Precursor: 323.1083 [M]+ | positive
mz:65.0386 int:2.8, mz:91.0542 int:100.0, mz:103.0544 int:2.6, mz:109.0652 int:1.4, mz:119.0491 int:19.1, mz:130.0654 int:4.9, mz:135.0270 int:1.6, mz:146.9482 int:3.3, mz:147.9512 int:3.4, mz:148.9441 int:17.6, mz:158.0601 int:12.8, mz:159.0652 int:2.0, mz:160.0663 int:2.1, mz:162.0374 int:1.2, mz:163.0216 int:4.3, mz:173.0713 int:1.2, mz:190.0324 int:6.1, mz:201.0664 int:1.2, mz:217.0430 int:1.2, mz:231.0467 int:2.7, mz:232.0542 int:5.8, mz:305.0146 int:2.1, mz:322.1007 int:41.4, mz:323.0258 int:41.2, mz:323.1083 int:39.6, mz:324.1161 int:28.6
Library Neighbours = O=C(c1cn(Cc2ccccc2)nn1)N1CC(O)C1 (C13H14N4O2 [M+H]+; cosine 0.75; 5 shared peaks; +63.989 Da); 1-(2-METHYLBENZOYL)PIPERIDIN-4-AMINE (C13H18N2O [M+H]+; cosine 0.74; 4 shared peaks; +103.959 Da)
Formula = C18H17N3OS
Diagnostic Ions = 91.0542 = benzyl/tropylium
Smiles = Cc1ccc(C(=O)c2sc(NCc3ccccc3)nc2N)cc1
Name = [4-amino-2-(benzylamino)-1,3-thiazol-5-yl](4-methylphenyl)methanone
Instrument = Orbitrap ID-X
Collision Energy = stepped or merged NCE 20/45/60
